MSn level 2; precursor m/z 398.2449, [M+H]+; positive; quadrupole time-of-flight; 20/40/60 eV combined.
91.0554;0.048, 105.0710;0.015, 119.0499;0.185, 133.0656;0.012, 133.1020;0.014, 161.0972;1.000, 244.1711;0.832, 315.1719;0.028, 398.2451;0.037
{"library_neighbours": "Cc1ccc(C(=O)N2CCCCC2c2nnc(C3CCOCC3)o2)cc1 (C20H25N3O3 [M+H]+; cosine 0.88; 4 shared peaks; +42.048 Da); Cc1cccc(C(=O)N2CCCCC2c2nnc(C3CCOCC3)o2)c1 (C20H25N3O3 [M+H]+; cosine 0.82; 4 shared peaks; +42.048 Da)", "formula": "C23H31N3O3", "fragments": "244.1711 C16H22NO+, 161.0972 C11H13O+, 119.0499 C8H7O+, 91.0554 C7H7+", "diagnostic_ions": "91.0554 = benzyl/tropylium", "smiles": "CC1(C)Cc2cccc(CN3CCCCC3c3nnc(C4CCOCC4)o3)c2O1"}
